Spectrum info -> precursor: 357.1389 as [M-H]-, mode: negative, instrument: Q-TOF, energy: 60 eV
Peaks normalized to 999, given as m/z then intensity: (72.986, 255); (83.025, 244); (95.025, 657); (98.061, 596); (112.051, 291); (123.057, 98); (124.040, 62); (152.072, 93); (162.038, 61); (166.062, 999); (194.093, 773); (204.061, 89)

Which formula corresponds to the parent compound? C18H22N4O2S. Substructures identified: amide, benzene ring. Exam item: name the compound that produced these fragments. 3-(cyclobutylformamido)-N-{5-[(4-methylphenyl)methyl]-1,3,4-thiadiazol-2-yl}propanamide. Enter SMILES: Cc1ccc(Cc2nnc(NC(=O)CCNC(=O)C3CCC3)s2)cc1.
